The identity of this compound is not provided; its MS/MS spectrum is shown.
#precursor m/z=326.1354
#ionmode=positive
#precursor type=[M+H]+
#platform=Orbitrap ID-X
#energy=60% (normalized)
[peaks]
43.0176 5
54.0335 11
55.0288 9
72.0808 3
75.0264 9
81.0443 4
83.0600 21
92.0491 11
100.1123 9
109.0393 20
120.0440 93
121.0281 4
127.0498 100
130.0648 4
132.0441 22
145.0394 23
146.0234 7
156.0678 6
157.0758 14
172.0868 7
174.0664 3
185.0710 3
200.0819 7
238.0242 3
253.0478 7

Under [M+H]+, neutral M equals 326.1354 - 1.0073 = 325.1281 Da.
Exam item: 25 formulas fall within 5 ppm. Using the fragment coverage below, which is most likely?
C15H23N3OS2 -0.4 ppm, 68%
C15H15N7O2 -1.8 ppm, 96%
C14H19N3O6 +2.3 ppm, 93%
Fragment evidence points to C15H15N7O2; deviation -1.8 ppm, 12 rings plus double bonds.
What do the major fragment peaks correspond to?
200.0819 C11H10N3O+, loss of C4H6N4O
157.0758 C10H9N2+, loss of C5H7N5O2
146.0234 C8H4NO2+, loss of C7H12N6
132.0441 C8H6NO+, loss of C7H10N6O
120.0440 C7H6NO+, loss of C8H10N6O
109.0393 C5H5N2O+, loss of C10H11N5O
92.0491 C6H6N+, loss of C9H10N6O2
83.0600 C4H7N2+, loss of C11H9N5O2
54.0335 C3H4N+, loss of C12H12N6O2
The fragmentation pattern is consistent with c1cnc(C(=O)c2ccc(NC(=O)CCn3cnnn3)cc2)n1C, formula C15H15N7O2.
